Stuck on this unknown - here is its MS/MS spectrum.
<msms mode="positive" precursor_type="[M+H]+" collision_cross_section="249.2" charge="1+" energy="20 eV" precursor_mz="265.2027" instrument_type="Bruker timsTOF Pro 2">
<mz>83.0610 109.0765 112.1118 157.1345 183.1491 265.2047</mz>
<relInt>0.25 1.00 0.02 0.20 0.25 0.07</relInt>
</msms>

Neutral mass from [M+H]+: 265.2027 - 1.0073 = 264.1954 Da.
How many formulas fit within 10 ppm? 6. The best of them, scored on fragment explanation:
C14H24N4O +1.6 ppm, 100%
C11H25FN4O2 -2.8 ppm, 13%
C7H21FN10 +7.4 ppm, 42%
The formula C14H24N4O best accounts for the observed fragments, at +1.6 ppm and RDBE 5.
What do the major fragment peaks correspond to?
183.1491 C10H19N2O+, loss of C4H6N2
157.1345 C8H17N2O+, loss of C6H8N2
109.0765 C6H9N2+, loss of C8H16N2O
83.0610 C4H7N2+, loss of C10H18N2O
Suggested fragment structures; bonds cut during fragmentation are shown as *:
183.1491 *C(C)NC(=O)NC1CCC(C)CC1
157.1345 *NC(=O)NC1CCC(C)CC1
109.0765 *C(C)c1cnn(C)c1
83.0610 *c1cnn(C)c1
Answer: C14H24N4O, CC1CCC(NC(=O)NC(C)c2cnn(C)c2)CC1
